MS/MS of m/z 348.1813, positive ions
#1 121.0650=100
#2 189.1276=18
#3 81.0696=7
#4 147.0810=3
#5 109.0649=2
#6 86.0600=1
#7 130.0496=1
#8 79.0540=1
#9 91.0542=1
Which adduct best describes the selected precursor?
[M+H]+
What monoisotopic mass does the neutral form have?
347.1733
Possible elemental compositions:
C19H25NO5 (+2.2 ppm), C18H26N3O2P (-6.5 ppm), C9H27Cl2N9O (+7.1 ppm); 40 CHNOPSFCl formulas within 10 ppm
From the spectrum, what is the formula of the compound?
C19H25NO5
Which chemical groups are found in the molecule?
carboxylic acid, amide, methoxy, benzene ring, morpholine
Identify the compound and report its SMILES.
COc1ccc(C2(C(=O)N3CCOC(C(=O)O)C3)CCCCC2)cc1
MS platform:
Bruker timsTOF Pro 2
Collision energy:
40 eV
Collision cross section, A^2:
177.7
